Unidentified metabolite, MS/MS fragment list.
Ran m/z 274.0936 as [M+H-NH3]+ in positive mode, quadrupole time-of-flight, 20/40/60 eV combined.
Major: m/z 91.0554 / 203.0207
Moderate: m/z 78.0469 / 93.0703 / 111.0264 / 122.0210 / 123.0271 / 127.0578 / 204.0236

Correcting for [M+H-NH3]+, the parent compound comes out at 274.0936 + 16.0193 = 290.1129 Da.
Against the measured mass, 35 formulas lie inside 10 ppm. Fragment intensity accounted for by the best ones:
C12H22N2O2S2 +2.1 ppm, 96%
C7H17F3N6OS -2.7 ppm, 96%
C7H14F4N6O2 +4.9 ppm, 96%
Equally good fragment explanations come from C12H22N2O2S2 and C7H14F4N6O2. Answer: C12H22N2O2S2, with +2.1 ppm error and RDBE 3.
Reading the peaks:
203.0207 C8H11O2S2+, loss of C4H9N
127.0578 C7H11S+, loss of C5H9NO2S
123.0271 C7H7S+, loss of C5H13NO2S
Result: N-(2-amino-2-methylpropyl)-5-tert-butylthiophene-2-sulfonamide | C12H22N2O2S2 | CC(C)(N)CNS(=O)(=O)c1ccc(C(C)(C)C)s1
